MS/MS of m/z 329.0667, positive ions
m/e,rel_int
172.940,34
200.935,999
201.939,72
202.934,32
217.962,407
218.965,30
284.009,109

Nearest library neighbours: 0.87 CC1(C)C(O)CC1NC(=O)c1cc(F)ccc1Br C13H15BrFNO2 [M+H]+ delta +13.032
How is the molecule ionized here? [M+H]+
So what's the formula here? C14H18BrFN2O
Which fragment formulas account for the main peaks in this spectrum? 284.009 C12H12BrFNO+, 217.962 C7H6BrFNO+, 200.935 C7H3BrFO+, 172.940 C6H3BrF+
Can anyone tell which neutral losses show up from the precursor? C2H7N (dimethylamine or ethylamine) to 284.009
Groups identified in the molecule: amide; tertiary amine; benzene ring; aryl fluoride; aryl bromide
Annotated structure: CN(C)C1CCCC1NC(=O)c1cc(Br)ccc1F
Compound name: 5-bromo-N-[2-(dimethylamino)cyclopentyl]-2-fluorobenzamide
MS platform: Bruker timsTOF Pro 2
Collision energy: 40 eV
Collision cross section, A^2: 167.9
